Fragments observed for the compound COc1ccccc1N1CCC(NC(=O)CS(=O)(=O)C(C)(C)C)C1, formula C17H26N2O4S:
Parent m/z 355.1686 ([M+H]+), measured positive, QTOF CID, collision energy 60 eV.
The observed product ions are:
[77.0392 59]
[104.0499 54]
[105.0576 112]
[117.0570 64]
[120.0447 445]
[121.0524 381]
[133.0526 1000]
[136.0759 276]
[144.0807 84]
[145.0888 66]
[146.0600 119]
[148.0759 171]
[160.0759 578]
[161.0836 377]
[174.0918 140]
[176.1074 513]
